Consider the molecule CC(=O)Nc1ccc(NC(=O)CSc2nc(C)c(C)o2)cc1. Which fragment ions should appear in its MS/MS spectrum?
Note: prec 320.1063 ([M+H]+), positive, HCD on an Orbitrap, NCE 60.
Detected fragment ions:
41.038 , 3
42.034 , 13 = C2H4N+
43.018 , 3 = C2H3O+
54.034 , 8 = C3H4N+
55.054 , 59
58.995 , 7 = C2H3S+
67.041 , 4 = C4H5N+
82.065 , 100
98.060 , 12 = C5H8NO+
100.021 , 33 = C4H6NS+
106.065 , 6 = C7H8N+
109.075 , 4 = C6H9N2+
121.076 , 34 = C7H9N2+
128.016 , 35 = C5H6NOS+
132.068 , 8 = C8H8N2+
142.032 , 66 = C6H8NOS+
149.070 , 14 = C8H9N2O+
150.078 , 3 = C8H10N2O+
151.086 , 5 = C8H11N2O+
170.027 , 12 = C7H8NO2S+
